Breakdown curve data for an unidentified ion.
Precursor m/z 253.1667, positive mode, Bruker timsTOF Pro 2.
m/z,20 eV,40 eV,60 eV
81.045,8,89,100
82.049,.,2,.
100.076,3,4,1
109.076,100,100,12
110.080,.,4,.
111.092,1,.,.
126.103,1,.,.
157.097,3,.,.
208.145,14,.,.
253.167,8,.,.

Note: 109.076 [C6H9N2+] is the top peak at low CE, replaced by 81.045 [C4H5N2+] once the energy is high.
adduct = [M+H]+
fragments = 208.145 C11H18N3O+, 109.076 C6H9N2+, 81.045 C4H5N2+
formula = C12H20N4O2
smiles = CCn1nccc1CN1CC(OC)CC1C(N)=O
